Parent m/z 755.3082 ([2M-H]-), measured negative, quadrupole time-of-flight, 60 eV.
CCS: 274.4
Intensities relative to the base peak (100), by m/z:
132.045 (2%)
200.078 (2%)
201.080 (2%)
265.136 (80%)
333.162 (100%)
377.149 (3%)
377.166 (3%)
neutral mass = 378.1580
precursor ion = C44H43N4O8-
fragments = 333.162 C21H21N2O2-; 265.136 C17H17N2O-
formula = C22H22N2O4
rdbe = 13
groups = carboxylic acid, amide, benzene ring
smiles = O=C(Cc1ccc(NC(=O)C2(C(=O)O)CC2)cc1)N1CCCc2ccccc21
